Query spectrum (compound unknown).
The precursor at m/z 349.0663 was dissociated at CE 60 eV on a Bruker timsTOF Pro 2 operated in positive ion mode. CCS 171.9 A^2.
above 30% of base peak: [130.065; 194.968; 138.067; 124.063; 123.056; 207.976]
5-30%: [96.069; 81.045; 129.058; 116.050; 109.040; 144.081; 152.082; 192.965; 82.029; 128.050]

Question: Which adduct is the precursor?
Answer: [M+H]+
Question: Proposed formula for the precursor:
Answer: C15H18BrN4O+
Question: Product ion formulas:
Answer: 207.976 C9H7BrN+; 194.968 C8H6BrN+; 138.067 C6H8N3O+; 130.065 C9H8N+; 124.063 C6H8N2O+; 123.056 C6H7N2O+; 96.069 C5H8N2+; 81.045 C4H5N2+
Question: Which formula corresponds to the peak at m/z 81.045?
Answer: C4H5N2+
Question: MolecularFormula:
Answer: C15H17BrN4O
Question: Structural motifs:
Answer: methoxy; aniline nitrogen; pyridine; pyrrolidine; pyrimidine; aryl bromide
Question: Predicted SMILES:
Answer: n1c(N2CCCC2c2cncc(Br)c2)cc(C)nc1OC
